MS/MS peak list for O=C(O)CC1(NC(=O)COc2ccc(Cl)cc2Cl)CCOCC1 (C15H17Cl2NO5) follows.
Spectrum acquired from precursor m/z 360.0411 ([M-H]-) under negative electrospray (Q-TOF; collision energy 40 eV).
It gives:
abundant [> 30 %]: m/z 159.973	160.957 [C6H3Cl2O-]
less abundant [5–30 %]: m/z 158.082 [C7H12NO3-]
low abundance [≤ 5 %]: m/z 124.980 [C6H2ClO-]	217.979 [C8H6Cl2NO2-]
